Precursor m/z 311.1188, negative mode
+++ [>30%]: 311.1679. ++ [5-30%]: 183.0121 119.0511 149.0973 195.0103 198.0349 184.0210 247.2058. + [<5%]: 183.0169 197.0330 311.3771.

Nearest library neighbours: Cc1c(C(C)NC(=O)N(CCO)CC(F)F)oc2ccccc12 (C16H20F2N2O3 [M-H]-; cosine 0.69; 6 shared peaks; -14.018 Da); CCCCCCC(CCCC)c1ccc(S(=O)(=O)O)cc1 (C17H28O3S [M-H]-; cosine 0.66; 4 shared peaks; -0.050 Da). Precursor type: [M-H]-. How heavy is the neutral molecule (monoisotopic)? 312.1256. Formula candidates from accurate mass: C13H20N4O3S (+1.5 ppm), C13H18ClFN6 (-1.5 ppm), C10H21FN4O4S (-2.2 ppm), C11H17FN8S (-6.5 ppm); 40 CHNOPSFCl formulas within 10 ppm. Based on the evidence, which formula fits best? C13H20N4O3S. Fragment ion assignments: 198.0349 C7H8N3O2S-. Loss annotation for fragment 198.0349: C6H11NO. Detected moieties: amide, sulfonamide, pyridine, pyrrolidine. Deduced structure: CC(=O)NCCNc1ccc(S(=O)(=O)N2CCCC2)cn1. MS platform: Bruker timsTOF Pro 2. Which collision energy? 20/40/60 eV combined. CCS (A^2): 184.8.
